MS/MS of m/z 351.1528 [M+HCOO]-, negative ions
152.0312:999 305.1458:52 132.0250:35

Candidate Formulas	C9H22ClF3N6 (-0.2 ppm), C17H20F2N2O (+0.7 ppm), C19H24ClF (-1.5 ppm), C12H18N8O2 (-2.2 ppm), C14H21F3N2O2 (-3.0 ppm); 13 CHNOPSFCl formulas within 5 ppm
Formula	C17H20F2N2O
Smiles	CC1(C)CCC(NC(=O)c2cc3c(F)cc(F)cc3[nH]2)CC1
Instrument	Orbitrap ID-X
Collision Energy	NCE 60%
